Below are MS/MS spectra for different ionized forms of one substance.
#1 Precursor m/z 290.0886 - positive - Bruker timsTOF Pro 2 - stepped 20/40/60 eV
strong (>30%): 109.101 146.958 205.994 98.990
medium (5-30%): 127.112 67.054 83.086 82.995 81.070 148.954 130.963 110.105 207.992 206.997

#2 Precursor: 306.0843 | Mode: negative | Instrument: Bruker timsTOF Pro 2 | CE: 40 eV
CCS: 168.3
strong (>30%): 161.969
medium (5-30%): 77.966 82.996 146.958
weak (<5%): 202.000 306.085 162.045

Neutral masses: 307.0919 from 290.0886 as [M+H-H2O]+; 307.0916 from 306.0843 as [M-H]-.
- Molecular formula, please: C12H21NO4S2
- Which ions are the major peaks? from the [M-H]- precursor, 161.969 C4H4NO2S2-; 146.958 C4H3O2S2-; 82.996 C4H3S-; 77.966 NO2S-
- Enter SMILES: CC(C)(C)C(O)CC(CO)NS(=O)(=O)c1cccs1
- Compound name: N-(1,4-dihydroxy-5,5-dimethylhexan-2-yl)thiophene-2-sulfonamide
